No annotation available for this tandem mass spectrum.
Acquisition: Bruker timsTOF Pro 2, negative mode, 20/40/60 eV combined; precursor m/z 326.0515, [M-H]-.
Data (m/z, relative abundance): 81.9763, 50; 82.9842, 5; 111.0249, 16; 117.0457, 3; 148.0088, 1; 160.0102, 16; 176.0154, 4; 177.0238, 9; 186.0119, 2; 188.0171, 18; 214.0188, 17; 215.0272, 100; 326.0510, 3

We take [M-H]-, so the intact neutral weighs 326.0515 + 1.0073 = 327.0588 Da.
For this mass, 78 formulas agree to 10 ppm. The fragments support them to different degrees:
C15H10FN5OS -0.7 ppm, 100%
C18H9N5S +2.8 ppm, 100%
C17H14ClN3S -2.8 ppm, 100%
C10H10F5N5S +3.3 ppm, 100%
C10H13N7O2S2 +4.8 ppm, 100%
The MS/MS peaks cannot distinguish C15H10FN5OS from C18H9N5S. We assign C15H10FN5OS (-0.7 ppm error, RDBE 13).
Subformula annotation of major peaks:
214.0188 C9H4N5S-, loss of C6H5FO
111.0249 C6H4FO-, loss of C9H5N5S
Annotation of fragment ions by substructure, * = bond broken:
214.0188 *Cc1nn2c(-c3ccncc3)nnc2s1
111.0249 *Oc1ccc(F)cc1
Our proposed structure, Fc1ccc(OCc2nn3c(-c4ccncc4)nnc3s2)cc1, matches the formula C15H10FN5OS.
